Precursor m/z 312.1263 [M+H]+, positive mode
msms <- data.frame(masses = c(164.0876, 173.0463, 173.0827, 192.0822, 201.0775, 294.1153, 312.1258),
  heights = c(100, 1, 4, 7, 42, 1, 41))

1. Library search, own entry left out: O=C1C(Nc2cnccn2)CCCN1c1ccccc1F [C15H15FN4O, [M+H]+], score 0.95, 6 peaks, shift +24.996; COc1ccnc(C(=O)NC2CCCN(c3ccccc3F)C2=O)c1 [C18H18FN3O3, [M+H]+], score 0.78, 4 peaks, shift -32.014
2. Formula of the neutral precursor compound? C16H14FN5O
3. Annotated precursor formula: C16H15FN5O+
4. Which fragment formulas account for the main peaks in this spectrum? 201.0775 C10H9N4O+, 192.0822 C11H11FNO+, 173.0827 C9H9N4+, 164.0876 C10H11FN+
5. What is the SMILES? N#Cc1cnc(NC2CCCN(c3ccccc3F)C2=O)cn1
6. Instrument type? Bruker timsTOF Pro 2
7. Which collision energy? 20 eV
8. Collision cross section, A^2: 175.3
